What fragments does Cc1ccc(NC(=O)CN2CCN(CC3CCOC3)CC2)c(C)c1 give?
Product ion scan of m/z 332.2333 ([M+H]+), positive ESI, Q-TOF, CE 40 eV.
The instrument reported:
70.0656 316
83.0490 61
83.0607 34
97.0765 83
98.0843 999
111.0919 129
113.1078 569
128.1075 28
140.1075 60
153.1387 55
168.1262 130
183.1498 994
CCS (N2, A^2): 186.8
